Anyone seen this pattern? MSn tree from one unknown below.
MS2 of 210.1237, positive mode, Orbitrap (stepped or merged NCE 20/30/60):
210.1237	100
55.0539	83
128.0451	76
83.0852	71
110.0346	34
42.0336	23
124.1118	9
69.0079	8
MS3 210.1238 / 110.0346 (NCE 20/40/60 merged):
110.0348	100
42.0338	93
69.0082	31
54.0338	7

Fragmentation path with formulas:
C10H16N3O2+, minus C6H12O gives C4H4N3O+
ADDUCT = [M+H]+
FORMULA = C10H15N3O2
SMILES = c1(C(=O)O)nnn(CC2CCCC2)c1C
